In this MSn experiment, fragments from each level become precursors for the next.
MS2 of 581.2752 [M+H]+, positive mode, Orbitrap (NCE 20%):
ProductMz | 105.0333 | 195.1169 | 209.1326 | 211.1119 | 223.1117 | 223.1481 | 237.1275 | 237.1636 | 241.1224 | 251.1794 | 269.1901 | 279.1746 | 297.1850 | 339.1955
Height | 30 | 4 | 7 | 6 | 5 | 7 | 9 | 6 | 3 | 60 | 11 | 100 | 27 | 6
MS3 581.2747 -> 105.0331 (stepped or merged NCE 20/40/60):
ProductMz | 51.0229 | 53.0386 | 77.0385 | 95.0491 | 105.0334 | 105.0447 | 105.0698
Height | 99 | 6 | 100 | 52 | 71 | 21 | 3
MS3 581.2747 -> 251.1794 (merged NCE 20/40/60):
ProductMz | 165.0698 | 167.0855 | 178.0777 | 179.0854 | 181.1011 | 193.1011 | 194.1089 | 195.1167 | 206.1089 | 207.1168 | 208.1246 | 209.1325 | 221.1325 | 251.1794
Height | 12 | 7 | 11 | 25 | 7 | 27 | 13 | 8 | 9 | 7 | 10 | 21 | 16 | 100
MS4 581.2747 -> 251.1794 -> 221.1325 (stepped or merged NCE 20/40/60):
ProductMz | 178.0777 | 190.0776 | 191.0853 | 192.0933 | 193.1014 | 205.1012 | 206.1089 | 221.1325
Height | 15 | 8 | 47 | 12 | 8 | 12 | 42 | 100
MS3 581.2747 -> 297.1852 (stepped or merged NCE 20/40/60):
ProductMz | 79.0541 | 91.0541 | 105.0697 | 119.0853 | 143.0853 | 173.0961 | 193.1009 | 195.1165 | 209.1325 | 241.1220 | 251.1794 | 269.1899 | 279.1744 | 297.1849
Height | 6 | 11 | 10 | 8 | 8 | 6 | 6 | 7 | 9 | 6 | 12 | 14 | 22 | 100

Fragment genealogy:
C33H41O9+ -(C26H36O8)-> C7H5O+
Question: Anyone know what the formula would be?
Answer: C33H40O9
Question: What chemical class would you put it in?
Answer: Prenol lipids
Question: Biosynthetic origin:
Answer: Terpenoids; Diterpenoids
Question: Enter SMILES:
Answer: CC(=O)OCC1=CCC2C(C=C(C)C(=O)C3(OC(C)=O)CC(C)C(OC(=O)c4ccccc4)C3C1OC(C)=O)C2(C)C
Question: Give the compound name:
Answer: Euphorbia factor L7b
Question: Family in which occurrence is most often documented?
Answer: Euphorbiaceae
